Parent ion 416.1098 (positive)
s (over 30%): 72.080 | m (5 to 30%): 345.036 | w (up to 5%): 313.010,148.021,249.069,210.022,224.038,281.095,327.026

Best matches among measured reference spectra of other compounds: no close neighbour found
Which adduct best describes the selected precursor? [M+H]+
Which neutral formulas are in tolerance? C20H21N3O3S2 (+0.2 ppm), C13H22ClF4NO7 (+1.0 ppm), C15H24F2NO6PS (-1.2 ppm), C18H23FNO5PS (+1.6 ppm), C21H14FN7S (+2.4 ppm); 106 CHNOPSFCl formulas within 5 ppm
Give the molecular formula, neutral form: C20H21N3O3S2
What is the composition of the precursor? C20H22N3O3S2+
Fragment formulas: 345.036 C16H13N2O3S2+; 313.010 C15H9N2O2S2+; 72.080 C4H10N+
Which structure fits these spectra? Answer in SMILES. COC(=O)c1c(NC(=O)c2nc3ccccc3s2)sc2c1CCN(C(C)C)C2
Which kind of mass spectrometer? Orbitrap ID-X
Energy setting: NCE 30
